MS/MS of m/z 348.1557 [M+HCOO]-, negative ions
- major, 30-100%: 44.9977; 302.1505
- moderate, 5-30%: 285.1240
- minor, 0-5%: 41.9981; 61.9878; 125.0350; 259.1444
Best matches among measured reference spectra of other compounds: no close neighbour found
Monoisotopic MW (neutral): 303.1583
Which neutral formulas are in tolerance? C12H25F3NO2P (0.0 ppm), C13H25ClF3NO (-0.6 ppm), C11H21F4N3O2 (+1.7 ppm), C16H21N3O3 (-2.6 ppm), C16H24ClF2N (+3.2 ppm); 11 CHNOPSFCl formulas within 5 ppm
Molecular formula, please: C16H21N3O3
What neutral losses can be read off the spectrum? CH2O2 (formic acid from the adduct) to 302.1505
SMILES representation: NC(=O)NC1(C(=O)N2CCC(c3ccc(O)cc3)CC2)CC1
Instrument: Orbitrap ID-X
Energy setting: NCE 20%
